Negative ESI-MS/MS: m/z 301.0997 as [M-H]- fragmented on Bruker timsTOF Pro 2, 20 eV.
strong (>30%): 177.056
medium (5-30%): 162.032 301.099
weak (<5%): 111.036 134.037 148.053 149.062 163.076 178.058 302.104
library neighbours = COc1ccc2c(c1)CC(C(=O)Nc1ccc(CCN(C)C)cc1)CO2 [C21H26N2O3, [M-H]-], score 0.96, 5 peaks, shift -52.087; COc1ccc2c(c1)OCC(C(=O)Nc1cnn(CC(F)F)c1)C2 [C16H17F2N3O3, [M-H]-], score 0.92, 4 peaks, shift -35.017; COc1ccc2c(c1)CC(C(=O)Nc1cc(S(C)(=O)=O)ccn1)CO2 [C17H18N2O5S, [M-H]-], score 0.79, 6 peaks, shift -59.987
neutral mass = 302.1067
formula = C16H15FN2O3
groups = amide; methoxy; benzene ring; pyridine; aryl fluoride
smiles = COc1ccc2c(c1)CC(C(=O)Nc1ccc(F)cn1)CO2
